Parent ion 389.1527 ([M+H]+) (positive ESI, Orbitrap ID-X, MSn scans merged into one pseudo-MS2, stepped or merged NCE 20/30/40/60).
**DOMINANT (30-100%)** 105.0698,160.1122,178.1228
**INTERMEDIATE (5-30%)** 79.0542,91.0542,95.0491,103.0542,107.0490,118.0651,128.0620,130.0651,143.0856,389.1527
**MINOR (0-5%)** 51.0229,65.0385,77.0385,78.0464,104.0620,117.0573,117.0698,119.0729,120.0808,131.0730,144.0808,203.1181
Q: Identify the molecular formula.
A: C20H24N2O4S
Q: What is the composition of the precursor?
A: C20H25N2O4S+
Q: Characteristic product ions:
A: 91.0542 = benzyl/tropylium
Q: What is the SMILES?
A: CC1CN(C(=O)NCc2ccc(S(C)(=O)=O)cc2)CC(c2ccccc2)O1
